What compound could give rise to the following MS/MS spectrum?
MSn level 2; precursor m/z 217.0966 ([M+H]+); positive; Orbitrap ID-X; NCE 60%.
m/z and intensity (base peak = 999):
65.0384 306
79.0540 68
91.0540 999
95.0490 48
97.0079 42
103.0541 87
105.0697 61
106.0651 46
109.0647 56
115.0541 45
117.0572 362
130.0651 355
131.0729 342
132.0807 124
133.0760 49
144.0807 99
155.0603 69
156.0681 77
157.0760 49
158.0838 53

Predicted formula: C12H12N2O2
Which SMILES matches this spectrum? c1cccc(C)c1-n1ncc(C(=O)O)c1C
